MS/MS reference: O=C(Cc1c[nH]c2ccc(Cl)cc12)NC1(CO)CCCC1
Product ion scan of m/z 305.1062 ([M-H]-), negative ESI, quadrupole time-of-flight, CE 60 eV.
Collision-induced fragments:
# major, > 30 %
162.0110 [C9H5ClN-]
# moderate, 5–30 %
164.0239; 164.0286 [C9H7ClN-]; 207.0353; 128.0505 [C9H6N-]
